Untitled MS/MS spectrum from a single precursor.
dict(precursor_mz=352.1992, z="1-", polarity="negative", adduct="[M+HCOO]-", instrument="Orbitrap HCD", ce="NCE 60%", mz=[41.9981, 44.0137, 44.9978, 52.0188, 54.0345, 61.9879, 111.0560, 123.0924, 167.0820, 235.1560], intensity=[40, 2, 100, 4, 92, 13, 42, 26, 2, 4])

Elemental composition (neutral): C15H25N5O2. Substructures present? amide; urea; pyrrolidine; pyrazole. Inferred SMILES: CCNC(=O)N1CCC(NC(=O)c2cc(C(C)C)nn2C)C1.
